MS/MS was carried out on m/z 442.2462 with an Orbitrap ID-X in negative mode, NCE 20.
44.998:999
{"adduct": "[M+HCOO]-", "neutral_mass": "397.2478", "formula": "C22H31N5O2", "smiles": "N1(c2cc(NCC)ncn2)CCC(CCC(=O)NCc2ccc(OC)cc2)CC1", "name": "3-{1-[6-(ETHYLAMINO)PYRIMIDIN-4-YL]PIPERIDIN-4-YL}-N-[(4-METHOXYPHENYL)METHYL]PROPANAMIDE"}
